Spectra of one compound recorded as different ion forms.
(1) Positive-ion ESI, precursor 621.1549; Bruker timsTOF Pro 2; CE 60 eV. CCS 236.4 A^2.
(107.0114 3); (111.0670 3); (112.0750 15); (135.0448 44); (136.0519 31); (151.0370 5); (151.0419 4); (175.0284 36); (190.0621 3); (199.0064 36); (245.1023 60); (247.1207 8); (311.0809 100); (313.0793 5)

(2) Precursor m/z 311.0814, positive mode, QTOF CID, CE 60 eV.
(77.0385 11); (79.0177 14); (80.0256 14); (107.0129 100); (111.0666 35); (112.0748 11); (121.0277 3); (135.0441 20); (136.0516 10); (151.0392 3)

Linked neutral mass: 310.0738 from 621.1549 as [2M+H]+; 310.0741 from 311.0814 as [M+H]+
{"formula": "C12H14N4O4S", "fragments": "from the [M+H]+ precursor, 135.0441 C8H7O2+; 111.0666 C4H7N4+; 107.0129 C6H3O2+; 80.0256 C3H2N3+; 79.0177 C5H3O+", "smiles": "c1(S(=O)(=O)Nc2nc(CC)n[nH]2)ccc2c(c1)OCCO2"}
